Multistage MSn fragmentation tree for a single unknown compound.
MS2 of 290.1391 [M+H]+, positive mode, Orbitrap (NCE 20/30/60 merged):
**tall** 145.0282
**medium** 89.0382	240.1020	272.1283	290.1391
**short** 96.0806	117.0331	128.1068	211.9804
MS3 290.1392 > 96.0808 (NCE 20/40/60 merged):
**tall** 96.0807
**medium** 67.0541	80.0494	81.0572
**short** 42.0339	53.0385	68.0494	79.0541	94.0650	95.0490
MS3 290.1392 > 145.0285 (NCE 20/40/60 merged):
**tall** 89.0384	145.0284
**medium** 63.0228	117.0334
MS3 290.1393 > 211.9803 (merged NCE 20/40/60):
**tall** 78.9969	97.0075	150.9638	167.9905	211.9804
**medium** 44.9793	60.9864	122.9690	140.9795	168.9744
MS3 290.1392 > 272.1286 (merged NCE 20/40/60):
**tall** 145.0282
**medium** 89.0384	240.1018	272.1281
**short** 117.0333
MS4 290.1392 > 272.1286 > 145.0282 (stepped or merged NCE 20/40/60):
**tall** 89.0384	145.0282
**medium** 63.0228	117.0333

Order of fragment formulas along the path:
C16H20NO4+ -(C10H10O4)-> C6H10N+
C16H20NO4+ -(C7H15NO2)-> C9H5O2+
C16H20NO4+ -(H2O)-> C16H18NO3+ -(C7H13NO)-> C9H5O2+
1. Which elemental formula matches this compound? C16H19NO4
2. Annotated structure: COCC1(O)CCN(C(=O)c2coc3ccccc23)CC1
